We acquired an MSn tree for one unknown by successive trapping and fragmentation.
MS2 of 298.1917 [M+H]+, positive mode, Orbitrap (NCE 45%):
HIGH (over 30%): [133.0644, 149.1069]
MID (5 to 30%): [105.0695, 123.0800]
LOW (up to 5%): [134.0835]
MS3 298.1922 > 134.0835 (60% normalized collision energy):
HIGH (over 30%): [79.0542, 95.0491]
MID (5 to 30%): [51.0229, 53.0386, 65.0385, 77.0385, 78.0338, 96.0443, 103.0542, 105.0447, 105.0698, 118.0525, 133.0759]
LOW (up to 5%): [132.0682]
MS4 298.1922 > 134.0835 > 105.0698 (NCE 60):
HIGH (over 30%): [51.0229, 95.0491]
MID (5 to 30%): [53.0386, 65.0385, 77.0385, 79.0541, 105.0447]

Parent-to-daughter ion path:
C18H24N3O+ -(C10H14NO)-> C8H10N2+ -(HN2)-> C8H9+
Question: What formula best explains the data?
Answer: C18H23N3O
Question: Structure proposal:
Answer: Cc1ccc(C)c(C(=O)NCC2CCCn3cc(C)nc32)c1
